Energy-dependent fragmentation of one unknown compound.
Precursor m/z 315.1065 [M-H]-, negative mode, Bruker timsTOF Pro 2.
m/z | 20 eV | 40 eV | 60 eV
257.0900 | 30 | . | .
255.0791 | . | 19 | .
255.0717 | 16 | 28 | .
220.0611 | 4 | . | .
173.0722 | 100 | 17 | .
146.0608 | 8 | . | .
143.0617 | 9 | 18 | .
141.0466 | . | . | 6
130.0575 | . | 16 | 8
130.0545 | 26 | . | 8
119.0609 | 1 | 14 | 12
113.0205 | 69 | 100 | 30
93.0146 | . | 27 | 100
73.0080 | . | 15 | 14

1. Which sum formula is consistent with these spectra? C16H14F2N4O
2. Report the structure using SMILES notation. OCc1cn(-c2ccc(NCc3ccc(F)c(F)c3)cc2)nn1
